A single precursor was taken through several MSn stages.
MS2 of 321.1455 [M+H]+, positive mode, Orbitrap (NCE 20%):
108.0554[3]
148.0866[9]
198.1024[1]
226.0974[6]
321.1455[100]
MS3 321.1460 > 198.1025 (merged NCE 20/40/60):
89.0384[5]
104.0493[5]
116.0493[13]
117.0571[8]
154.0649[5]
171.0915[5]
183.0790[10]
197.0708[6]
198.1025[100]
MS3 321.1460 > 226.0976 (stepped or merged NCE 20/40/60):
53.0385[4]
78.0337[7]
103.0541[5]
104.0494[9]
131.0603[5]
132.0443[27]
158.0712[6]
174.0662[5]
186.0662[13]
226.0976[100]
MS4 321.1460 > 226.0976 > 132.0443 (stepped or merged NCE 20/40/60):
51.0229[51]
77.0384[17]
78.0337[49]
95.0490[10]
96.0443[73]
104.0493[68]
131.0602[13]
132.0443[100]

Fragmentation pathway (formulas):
C17H17N6O+ -(C5H5N3O)-> C12H12N3+
C17H17N6O+ -(C4H5N3)-> C13H12N3O+ -(C5H6N2)-> C8H6NO+
{"formula": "C17H16N6O", "smiles": "O=c1ccc(-c2ccncc2)nn1CC1CN(c2ncccn2)C1"}
